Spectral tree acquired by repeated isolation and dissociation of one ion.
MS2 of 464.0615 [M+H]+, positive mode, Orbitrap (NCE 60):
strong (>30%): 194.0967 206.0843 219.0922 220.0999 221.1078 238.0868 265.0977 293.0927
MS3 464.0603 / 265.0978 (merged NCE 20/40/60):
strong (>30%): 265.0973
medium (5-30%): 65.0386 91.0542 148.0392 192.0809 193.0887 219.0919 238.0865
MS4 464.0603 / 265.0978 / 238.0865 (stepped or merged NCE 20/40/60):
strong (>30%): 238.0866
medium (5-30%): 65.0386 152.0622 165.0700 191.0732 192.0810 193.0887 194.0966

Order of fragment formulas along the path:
C23H19BrN3O3+, minus C7H6BrNO gives C16H13N2O2+, minus CHN gives C15H12NO2+
MolecularFormula: C23H18BrN3O3
Structure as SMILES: Cc1cc(C=C(C#N)C(=O)Nc2cccc(Br)c2)c(C)n1-c1ccc(C(=O)O)cc1
